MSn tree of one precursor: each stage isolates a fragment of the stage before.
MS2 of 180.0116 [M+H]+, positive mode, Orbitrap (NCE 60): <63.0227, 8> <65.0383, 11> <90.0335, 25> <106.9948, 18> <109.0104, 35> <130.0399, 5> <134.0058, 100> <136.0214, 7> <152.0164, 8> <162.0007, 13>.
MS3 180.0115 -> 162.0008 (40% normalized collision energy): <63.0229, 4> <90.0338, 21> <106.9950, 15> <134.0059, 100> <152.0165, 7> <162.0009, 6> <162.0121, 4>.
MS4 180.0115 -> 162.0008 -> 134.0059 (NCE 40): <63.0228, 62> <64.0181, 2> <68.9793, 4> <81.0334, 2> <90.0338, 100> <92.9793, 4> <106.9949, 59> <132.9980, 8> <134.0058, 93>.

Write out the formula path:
C8H6NO2S+ -(H2O)-> C8H4NOS+ -(CO)-> C7H4NS+
- Neutral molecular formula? C8H5NO2S
- SMILES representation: O=C(O)c1cccc2cnsc12
